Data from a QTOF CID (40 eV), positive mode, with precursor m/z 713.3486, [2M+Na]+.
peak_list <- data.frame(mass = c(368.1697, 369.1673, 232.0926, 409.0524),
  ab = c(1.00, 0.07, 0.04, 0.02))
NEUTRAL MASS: 345.1801
FORMULA: C17H23N5O3
RDBE: 9
